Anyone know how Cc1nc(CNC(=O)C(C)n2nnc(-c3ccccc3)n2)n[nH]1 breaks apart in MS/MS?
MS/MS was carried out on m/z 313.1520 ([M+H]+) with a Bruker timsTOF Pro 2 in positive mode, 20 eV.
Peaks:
- INTENSE (>30%): 96.056 / 199.097 / 257.154 / 285.147
- MODERATE (5-30%): 104.050 / 123.066 / 139.063 / 145.077 / 163.087 / 190.093 / 190.097 / 285.152
CCS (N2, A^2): 176.9
